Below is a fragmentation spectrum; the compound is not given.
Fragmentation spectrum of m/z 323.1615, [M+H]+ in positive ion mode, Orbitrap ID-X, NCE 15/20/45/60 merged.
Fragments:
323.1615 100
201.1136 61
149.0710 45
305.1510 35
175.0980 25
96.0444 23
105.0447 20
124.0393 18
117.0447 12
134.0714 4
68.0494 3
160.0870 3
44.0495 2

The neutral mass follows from [M+H]+ as 323.1615 - 1.0073 = 322.1542 Da.
Candidates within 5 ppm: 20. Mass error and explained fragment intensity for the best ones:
C17H18N6O 0.0 ppm, 93%
C14H19FN6O2 -3.5 ppm, 86%
C16H22N2O5 +4.2 ppm, 49%
Most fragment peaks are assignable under C17H18N6O, so it is kept (0.0 ppm, RDBE 12).
Reading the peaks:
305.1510 C17H17N6+, loss of water (H2O)
201.1136 C11H13N4+, loss of C6H6N2O
175.0980 C9H11N4+, loss of C8H8N2O
160.0870 C9H10N3+, loss of C8H9N3O
149.0710 C8H9N2O+, loss of C9H10N4
134.0714 C7H8N3+, loss of C10H11N3O
117.0447 C7H5N2+, loss of C10H14N4O
105.0447 C6H5N2+, loss of C11H14N4O
68.0494 C4H6N+, loss of C13H13N5O
Substructure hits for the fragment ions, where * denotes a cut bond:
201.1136 *CCNc1cc(-n2cccc2)nc(C)n1
175.0980 *Nc1cc(-n2cccc2)nc(C)n1
160.0870 *c1cc(-n2cccc2)nc(C)n1
149.0710 *CCNC(=O)c1ccccn1
Taken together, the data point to Cc1nc(NCCNC(=O)c2ccccn2)cc(-n2cccc2)n1 (C17H18N6O).
